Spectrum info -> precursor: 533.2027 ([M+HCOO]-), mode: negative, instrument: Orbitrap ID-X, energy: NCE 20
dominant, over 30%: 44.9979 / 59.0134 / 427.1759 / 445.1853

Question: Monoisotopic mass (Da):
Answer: 488.2046
Question: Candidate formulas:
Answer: C26H32O9 (-0.3 ppm), C12H26F6N10O4 (+0.5 ppm), C18H36N2O11S (+1.1 ppm), C23H24N10O3 (+2.5 ppm), C15H25F5N10O3 (+2.8 ppm); 136 CHNOPSFCl formulas within 5 ppm
Question: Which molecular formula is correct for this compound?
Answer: C26H32O9
Question: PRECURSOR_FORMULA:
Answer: C27H33O11-
Question: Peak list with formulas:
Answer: 445.1853 C24H29O8-, 427.1759 C24H27O7-, 59.0134 C2H3O2-, 44.9979 CHO2-
Question: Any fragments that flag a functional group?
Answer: 59.0134 = acetate or sugar cross-ring ion
Question: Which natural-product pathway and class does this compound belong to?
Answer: Terpenoids > Triterpenoids > Limonoids
Question: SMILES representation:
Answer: CC12CC(O)C3C4(C)C(O)CC(=O)OC(C)(C)C4CC(=O)C3(C)C13OC3C(=O)OC2c1ccoc1
Question: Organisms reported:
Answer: Clausena excavata
